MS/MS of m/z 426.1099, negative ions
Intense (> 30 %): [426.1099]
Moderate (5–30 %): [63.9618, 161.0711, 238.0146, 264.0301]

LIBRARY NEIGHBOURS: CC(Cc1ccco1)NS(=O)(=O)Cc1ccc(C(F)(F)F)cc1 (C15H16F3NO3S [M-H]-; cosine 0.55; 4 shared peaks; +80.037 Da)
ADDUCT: [M-H]-
CANDIDATE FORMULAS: C14H28Cl2FNO8 (-1.0 ppm), C19H20F3N3O3S (-1.3 ppm), C12H20F3N9OS2 (-2.9 ppm), C19H17F4N3O4 (+3.9 ppm), C18H19F2N3O7 (-4.5 ppm); 113 CHNOPSFCl formulas within 5 ppm
FORMULA: C19H20F3N3O3S
FRAGMENTS: 63.9618 O2S-
SMILES: Cc1nn(CCNS(=O)(=O)Cc2ccc(C(F)(F)F)cc2)c(C)c1-c1ccco1
INSTRUMENT: Orbitrap ID-X
COLLISION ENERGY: NCE 20
